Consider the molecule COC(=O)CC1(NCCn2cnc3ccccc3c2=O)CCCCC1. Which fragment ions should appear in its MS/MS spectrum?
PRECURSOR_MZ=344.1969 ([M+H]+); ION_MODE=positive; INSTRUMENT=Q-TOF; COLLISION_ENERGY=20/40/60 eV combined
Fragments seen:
Major [above 30% of base peak] at m/z 173.0718 [C10H9N2O+], 344.1972 [C19H26N3O3+].
Moderate [5-30%] at m/z 81.0712 [C6H9+], 95.0865 [C7H11+], 129.0455 [C8H5N2+], 190.0980 [C10H12N3O+], 270.1610 [C16H20N3O+].
Minor [below 5%] at m/z 79.0553 [C6H7+], 102.0349, 123.0811 [C8H11O+], 147.0559 [C8H7N2O+].
